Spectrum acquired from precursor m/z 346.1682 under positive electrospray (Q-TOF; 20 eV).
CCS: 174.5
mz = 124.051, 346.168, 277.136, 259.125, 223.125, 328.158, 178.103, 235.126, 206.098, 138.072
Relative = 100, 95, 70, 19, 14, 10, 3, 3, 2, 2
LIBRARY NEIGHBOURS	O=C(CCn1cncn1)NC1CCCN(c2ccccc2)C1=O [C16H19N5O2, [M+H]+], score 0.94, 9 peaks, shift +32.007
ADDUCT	[M+H]+
CANDIDATE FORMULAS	C11H26Cl2FN7 (-0.4 ppm), C17H20FN5O2 (+2.4 ppm), C17H29ClNO2P (-4.4 ppm), C12H23N7O3S (+7.6 ppm); 49 CHNOPSFCl formulas within 10 ppm
FORMULA	C17H20FN5O2
FRAGMENTS	277.136 C15H18FN2O2+, 259.125 C15H16FN2O+, 223.125 C12H16FN2O+
SMILES	c1(F)ccc(N2CCCC(NC(=O)CCn3cncn3)C2=O)c(C)c1
